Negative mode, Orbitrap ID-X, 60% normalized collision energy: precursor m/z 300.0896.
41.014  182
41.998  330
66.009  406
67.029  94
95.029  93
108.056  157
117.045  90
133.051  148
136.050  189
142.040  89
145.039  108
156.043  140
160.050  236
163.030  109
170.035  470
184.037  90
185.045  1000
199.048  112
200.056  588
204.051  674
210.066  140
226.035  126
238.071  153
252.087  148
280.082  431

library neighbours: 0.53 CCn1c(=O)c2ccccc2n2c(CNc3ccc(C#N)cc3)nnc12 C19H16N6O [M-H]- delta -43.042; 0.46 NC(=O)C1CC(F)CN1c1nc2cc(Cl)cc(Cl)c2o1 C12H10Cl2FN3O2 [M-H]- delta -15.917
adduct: [M-H]-
formula: C14H12FN5O2
fragments: 280.082 C14H10N5O2-; 252.087 C13H10N5O-; 238.071 C12H8N5O-; 204.051 C8H6N5O2-; 41.998 CNO-
diagnostic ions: 41.998 = cyanate
rdbe: 11
smiles: Cc1nc2nc(NC(=O)c3ccccc3F)[nH]n2c(=O)c1C
